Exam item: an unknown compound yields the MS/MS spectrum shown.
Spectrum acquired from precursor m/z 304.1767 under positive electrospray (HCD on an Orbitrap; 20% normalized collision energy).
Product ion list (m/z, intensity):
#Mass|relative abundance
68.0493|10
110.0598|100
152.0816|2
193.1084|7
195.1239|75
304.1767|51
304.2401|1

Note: [M+H]+ assumed; M = 304.1767 - 1.0073 = 303.1694 Da.
Formula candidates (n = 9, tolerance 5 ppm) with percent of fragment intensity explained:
C15H21N5O2 -0.3 ppm, 100%
C15H29NOS2 +1.2 ppm, 99%
C12H22FN5O3 -4.1 ppm, 97%
Equal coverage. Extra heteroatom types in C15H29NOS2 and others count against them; C15H21N5O2 stands (-0.3 ppm, RDBE 8).
What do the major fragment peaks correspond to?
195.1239 C9H15N4O+, loss of C6H7NO
193.1084 C9H13N4O+, loss of C6H9NO
110.0598 C6H8NO+, loss of C9H14N4O
68.0493 C4H6N+, loss of C11H16N4O2
So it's Cc1noc(C)c1CN1CCN(c2cc(OC)ncn2)CC1, which fits C15H21N5O2.
